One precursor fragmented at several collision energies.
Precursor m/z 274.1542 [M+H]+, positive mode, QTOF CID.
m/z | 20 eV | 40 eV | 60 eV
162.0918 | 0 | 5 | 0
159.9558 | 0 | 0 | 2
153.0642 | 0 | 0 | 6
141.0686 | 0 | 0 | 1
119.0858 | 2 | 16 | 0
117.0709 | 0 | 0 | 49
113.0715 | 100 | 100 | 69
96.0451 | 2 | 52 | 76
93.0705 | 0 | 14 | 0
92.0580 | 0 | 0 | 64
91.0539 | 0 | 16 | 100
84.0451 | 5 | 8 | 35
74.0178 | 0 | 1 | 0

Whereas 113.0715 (C5H9N2O+) is the most intense fragment under gentle conditions, 91.0539 (C7H7+) prevails under harsh ones.
FRAGMENTS	119.0858 C9H11+, 117.0709 C9H9+, 113.0715 C5H9N2O+, 96.0451 C5H6NO+, 93.0705 C7H9+, 91.0539 C7H7+, 84.0451 C4H6NO+
FORMULA	C15H19N3O2
SMILES	Cc1cc(CNC(=O)NCCc2ccccc2C)no1
NAME	3-[(5-methyl-1,2-oxazol-3-yl)methyl]-1-[2-(2-methylphenyl)ethyl]urea
